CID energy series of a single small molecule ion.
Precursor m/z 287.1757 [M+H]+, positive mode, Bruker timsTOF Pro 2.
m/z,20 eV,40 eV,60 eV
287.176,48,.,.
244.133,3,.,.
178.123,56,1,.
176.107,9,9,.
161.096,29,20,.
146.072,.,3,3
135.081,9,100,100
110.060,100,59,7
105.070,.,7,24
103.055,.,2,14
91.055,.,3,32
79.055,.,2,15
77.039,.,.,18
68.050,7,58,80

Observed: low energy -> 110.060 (C6H8NO+) base peak; high energy -> 135.081 (C9H11O+) base peak.
What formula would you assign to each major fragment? 178.123 C11H16NO+; 161.096 C11H13O+; 135.081 C9H11O+; 110.060 C6H8NO+; 105.070 C8H9+; 103.055 C8H7+; 91.055 C7H7+; 79.055 C6H7+
What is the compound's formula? C17H22N2O2
In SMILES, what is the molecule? C1Cc2cc(OC)ccc2CN(Cc2c(C)noc2C)C1
Name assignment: 2-[(3,5-dimethyl-1,2-oxazol-4-yl)methyl]-7-methoxy-2,3,4,5-tetrahydro-1H-2-benzazepine
